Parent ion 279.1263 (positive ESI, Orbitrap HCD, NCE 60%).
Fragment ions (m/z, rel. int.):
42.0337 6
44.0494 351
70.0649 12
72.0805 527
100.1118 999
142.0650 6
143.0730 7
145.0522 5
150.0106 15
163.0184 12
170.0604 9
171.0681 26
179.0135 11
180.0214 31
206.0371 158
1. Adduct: [M+H]+
2. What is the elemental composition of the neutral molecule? C15H19ClN2O
3. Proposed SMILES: CCN(CC)CCOc1ccc(Cl)c2cccnc12
